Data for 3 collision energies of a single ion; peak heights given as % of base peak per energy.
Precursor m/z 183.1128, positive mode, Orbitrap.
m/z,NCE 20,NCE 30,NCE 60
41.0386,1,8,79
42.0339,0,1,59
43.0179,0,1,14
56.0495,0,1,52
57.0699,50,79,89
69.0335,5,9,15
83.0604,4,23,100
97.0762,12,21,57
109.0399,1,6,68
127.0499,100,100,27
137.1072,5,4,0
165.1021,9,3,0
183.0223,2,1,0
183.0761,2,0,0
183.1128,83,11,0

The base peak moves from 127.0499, C5H7N2O2+, at the lowest energy to 83.0604, C4H7N2+, at the highest.
ADDUCT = [M+H]+
FRAGMENTS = 127.0499 C5H7N2O2+; 109.0399 C5H5N2O+; 97.0762 C5H9N2+; 83.0604 C4H7N2+; 57.0699 C4H9+; 41.0386 C3H5+
FORMULA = C9H14N2O2
SMILES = n1(CC(C)C)ncc(C(=O)O)c1C
